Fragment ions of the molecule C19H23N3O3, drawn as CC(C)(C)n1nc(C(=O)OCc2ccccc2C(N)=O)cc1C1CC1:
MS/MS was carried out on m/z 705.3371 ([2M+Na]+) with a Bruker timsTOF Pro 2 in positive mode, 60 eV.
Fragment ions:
231.1110 100
175.0485 19
156.0429 10
134.0603 3
CCS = 251.4
